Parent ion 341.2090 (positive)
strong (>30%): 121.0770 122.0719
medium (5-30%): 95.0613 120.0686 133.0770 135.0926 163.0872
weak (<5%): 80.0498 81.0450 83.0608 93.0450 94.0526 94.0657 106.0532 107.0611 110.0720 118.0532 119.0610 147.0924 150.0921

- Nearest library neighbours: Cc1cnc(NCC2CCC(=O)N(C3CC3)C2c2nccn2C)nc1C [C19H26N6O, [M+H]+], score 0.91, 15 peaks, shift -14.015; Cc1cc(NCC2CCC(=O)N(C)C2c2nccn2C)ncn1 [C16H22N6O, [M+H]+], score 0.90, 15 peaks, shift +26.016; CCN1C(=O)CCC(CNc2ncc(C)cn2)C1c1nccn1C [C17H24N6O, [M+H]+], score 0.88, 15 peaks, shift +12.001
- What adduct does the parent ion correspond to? [M+H]+
- Formula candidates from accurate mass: C18H24N6O (+1.7 ppm), C17H28N2O5 (+5.6 ppm), C22H28O3 (-6.2 ppm), C11H29N6O4P (+8.6 ppm), C19H29FO4 (-9.6 ppm); 34 CHNOPSFCl formulas within 10 ppm
- Formula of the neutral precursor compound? C18H24N6O
- Proposed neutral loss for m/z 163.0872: C9H14N4
- In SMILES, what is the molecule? Cc1cc(NCC2CCC(=O)N(C3CC3)C2c2nccn2C)ncn1
- Instrument: Bruker timsTOF Pro 2
- Which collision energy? 60 eV
- CCS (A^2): 185.3
